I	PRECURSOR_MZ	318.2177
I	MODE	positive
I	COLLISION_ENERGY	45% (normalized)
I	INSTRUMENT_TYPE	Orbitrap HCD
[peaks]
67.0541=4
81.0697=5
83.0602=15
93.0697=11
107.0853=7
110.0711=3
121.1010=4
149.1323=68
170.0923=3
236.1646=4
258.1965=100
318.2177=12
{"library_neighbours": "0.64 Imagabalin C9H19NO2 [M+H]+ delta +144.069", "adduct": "[M+H]+", "candidate_formulas": "C18H27N3O2 (+0.3 ppm), C8H25F2N9O2 (+1.6 ppm), C11H27N9S (-1.9 ppm), C13H28ClN7 (+3.0 ppm), C16H32NO3P (-4.9 ppm); 7 CHNOPSFCl formulas within 5 ppm", "formula": "C18H27N3O2", "groups": "ester; methoxy; secondary amine", "name": "M2 ion channel blocker", "smiles": "C(C1C=NC=N1)C(NCC12CC3CC(CC(C3)C1)C2)C(=O)OC"}
